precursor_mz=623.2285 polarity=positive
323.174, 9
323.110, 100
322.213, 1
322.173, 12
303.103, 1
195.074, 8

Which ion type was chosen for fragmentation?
[2M+Na]+
Formula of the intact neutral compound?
C13H15F3N4O
State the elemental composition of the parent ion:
C26H30F6N8NaO2+
Translate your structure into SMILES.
N(C(=O)c1nc(C)cc(C(F)(F)F)n1)C1CC2(C1)CC2N
Instrument:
Bruker timsTOF Pro 2
Which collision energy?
stepped 20/40/60 eV
Collision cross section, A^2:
244.0
